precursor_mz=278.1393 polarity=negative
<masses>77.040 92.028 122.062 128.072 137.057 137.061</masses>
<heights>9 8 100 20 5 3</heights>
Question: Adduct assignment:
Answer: [M-H]-
Question: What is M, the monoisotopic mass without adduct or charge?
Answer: 279.1471
Question: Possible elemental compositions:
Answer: C15H21NO4 (-1.7 ppm), C9H22N5O3P (+2.0 ppm), C11H17N7O2 (+7.9 ppm), C13H26FNS2 (-8.9 ppm); 14 CHNOPSFCl formulas within 10 ppm
Question: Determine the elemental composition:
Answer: C15H21NO4
Question: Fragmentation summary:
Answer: 137.061 C8H9O2-; 128.072 C6H10NO2-; 122.062 C7H8NO-; 92.028 C6H4O-; 77.040 C6H5-
Question: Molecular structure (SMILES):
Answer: CC(O)(C(=O)NCc1ccc(OCCO)cc1)C1CC1
Question: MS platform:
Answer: Bruker timsTOF Pro 2
Question: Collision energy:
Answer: stepped 20/40/60 eV
Question: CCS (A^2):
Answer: 175.1
